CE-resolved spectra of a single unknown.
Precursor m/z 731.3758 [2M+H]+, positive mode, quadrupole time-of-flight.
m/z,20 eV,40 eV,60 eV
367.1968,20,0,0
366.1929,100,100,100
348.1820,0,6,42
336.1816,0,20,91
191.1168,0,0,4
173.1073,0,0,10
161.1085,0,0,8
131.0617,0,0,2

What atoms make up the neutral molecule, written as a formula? C20H23N5O2
Name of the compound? 2-(1H-indazol-6-yl)-1-{1-methyl-1,5,6,7-tetrahydrospiro[imidazo[4,5-c]pyridine-4,4'-oxan]-5-yl}ethan-1-one
Tentative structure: C(C(=O)N1CCc2c(ncn2C)C12CCOCC2)c1ccc2cn[nH]c2c1
